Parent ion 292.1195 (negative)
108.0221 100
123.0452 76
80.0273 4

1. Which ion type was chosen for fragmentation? [M-H]-
2. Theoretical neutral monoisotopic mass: 293.1263
3. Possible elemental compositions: C8H19N7O3S (-0.8 ppm), C15H19NO5 (+1.5 ppm), C10H20ClF4N3 (-4.8 ppm), C13H18F3NO3 (+9.9 ppm); 22 CHNOPSFCl formulas within 10 ppm
4. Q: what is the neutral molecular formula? C15H19NO5
5. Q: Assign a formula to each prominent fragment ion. 123.0452 C7H7O2-, 108.0221 C6H4O2-, 80.0273 C5H4O-
6. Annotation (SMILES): COc1cccc(OC(C)CNC(=O)C2CC2C(=O)O)c1
7. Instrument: Bruker timsTOF Pro 2
8. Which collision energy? 40 eV
9. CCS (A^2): 170.6
